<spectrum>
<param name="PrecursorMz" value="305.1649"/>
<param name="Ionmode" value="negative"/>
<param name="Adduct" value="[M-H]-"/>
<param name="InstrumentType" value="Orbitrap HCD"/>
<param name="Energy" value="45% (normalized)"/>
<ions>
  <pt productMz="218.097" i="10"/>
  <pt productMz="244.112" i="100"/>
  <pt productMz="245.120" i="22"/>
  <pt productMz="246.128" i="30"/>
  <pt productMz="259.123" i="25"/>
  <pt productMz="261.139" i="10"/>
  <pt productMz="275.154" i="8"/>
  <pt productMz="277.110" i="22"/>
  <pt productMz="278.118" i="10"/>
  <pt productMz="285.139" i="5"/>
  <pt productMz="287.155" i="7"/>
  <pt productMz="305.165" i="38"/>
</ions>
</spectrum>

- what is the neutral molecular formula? C20H22N2O
- Any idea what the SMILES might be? OCCNC1CCCc2c1[nH]c1ccc(-c3ccccc3)cc21
- Compound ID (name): CASIN
